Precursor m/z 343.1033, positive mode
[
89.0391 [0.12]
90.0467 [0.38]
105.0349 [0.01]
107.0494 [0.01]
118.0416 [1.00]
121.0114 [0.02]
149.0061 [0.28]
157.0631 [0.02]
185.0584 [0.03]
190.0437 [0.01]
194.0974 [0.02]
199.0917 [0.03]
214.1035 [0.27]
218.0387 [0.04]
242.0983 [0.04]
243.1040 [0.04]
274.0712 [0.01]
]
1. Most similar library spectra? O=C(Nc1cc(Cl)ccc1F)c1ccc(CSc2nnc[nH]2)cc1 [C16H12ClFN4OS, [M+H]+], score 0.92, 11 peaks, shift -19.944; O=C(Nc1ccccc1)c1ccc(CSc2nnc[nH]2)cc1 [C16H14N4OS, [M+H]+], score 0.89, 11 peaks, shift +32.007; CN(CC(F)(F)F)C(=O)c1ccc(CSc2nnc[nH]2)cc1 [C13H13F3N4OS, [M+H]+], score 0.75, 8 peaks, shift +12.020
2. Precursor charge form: [M+H]+
3. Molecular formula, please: C17H15FN4OS
4. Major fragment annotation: 214.1035 C14H13FN+; 149.0061 C8H5OS+; 89.0391 C7H5+
5. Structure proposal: n1c[nH]c(SCc2ccc(C(=O)Nc3ccc(C)cc3F)cc2)n1
6. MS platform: Bruker timsTOF Pro 2
7. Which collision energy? 40 eV
